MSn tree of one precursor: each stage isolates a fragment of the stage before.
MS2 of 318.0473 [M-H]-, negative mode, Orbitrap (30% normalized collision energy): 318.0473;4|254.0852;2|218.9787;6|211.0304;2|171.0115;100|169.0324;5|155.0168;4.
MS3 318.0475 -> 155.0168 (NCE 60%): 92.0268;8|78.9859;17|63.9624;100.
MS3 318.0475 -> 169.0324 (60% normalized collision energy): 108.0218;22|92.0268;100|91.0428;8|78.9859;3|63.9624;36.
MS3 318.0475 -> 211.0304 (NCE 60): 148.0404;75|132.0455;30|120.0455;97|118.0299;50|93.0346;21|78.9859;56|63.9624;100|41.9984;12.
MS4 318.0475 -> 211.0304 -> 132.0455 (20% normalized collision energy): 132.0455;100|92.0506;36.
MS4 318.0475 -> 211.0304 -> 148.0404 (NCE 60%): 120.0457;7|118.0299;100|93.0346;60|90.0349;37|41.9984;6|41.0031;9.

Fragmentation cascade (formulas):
C12H16NO5S2- -(C5H9NO3S)-> C7H7O2S-
C12H16NO5S2- -(C3H7O2S)-> C9H9NO3S-
FORMULA: C12H17NO5S2
SMILES: CS(=O)(=O)c1ccc(S(=O)(=O)NC2(CO)CCC2)cc1
